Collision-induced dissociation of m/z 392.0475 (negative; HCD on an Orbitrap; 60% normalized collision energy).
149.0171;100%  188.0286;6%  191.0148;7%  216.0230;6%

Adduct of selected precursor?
[M+HCOO]-
Possible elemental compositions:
C7H15F5N3O3PS (+0.3 ppm), C16H14ClN3O2S (-0.7 ppm), C9H13F4N5OS2 (-1.3 ppm), C13H9N5O7 (-2.6 ppm), C17H15ClNO3P (+4.3 ppm); 54 CHNOPSFCl formulas within 5 ppm
Empirical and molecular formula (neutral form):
C16H14ClN3O2S
Which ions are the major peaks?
216.0230 C10H6N3OS-, 188.0286 C9H6N3S-
What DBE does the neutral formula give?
11
Proposed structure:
O=C(NCC(O)c1cccc(Cl)c1)c1cn[nH]c1-c1ccsc1
